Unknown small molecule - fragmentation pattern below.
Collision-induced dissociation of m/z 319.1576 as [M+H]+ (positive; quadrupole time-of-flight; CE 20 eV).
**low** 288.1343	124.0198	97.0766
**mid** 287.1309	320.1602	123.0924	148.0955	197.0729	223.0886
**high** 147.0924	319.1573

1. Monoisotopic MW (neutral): 318.1492
2. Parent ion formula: C16H20FN4O2+
3. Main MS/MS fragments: 287.1309 C15H16FN4O+, 223.0886 C11H12FN2O2+, 197.0729 C9H10FN2O2+
4. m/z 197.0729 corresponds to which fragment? C9H10FN2O2+
5. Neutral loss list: CH4O (methanol) to 287.1309
6. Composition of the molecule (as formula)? C16H19FN4O2
7. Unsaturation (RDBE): 9
8. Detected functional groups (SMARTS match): amide; methoxy; pyridine; pyrrolidine; imidazole; aryl fluoride
9. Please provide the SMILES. COC1CC(c2nc(C)c(C)[nH]2)N(C(=O)c2ccncc2F)C1
10. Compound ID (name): 4-[(2S,4R)-2-(4,5-dimethyl-1H-imidazol-2-yl)-4-methoxypyrrolidine-1-carbonyl]-3-fluoropyridine
